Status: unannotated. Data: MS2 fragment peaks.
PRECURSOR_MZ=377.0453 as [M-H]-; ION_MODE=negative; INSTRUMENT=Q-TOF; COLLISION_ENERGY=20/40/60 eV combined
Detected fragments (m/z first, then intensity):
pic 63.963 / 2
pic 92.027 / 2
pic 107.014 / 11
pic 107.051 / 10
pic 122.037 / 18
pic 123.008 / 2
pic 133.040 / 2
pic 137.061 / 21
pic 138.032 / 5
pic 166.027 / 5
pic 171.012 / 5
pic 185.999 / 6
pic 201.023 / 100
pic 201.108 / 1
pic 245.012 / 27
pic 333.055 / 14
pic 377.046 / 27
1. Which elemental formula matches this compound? C16H14N2O7S
2. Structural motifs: carboxylic acid, phenol, methoxy, aniline nitrogen, nitrile, sulfonamide, benzene ring
3. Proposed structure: O=S(=O)(Nc1cc(C#N)ccc1O)c1cc(OC)c(OC)c(C(=O)O)c1
